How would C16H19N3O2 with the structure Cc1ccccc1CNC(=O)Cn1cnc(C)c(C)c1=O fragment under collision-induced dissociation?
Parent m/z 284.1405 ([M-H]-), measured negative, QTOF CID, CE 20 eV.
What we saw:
- dominant: 137.0719 [C7H9N2O-] / 284.1412 [C16H18N3O2-]
- intermediate: 82.0176 / 123.0562 [C6H7N2O-]
- minor: 118.0656 [C8H8N-]
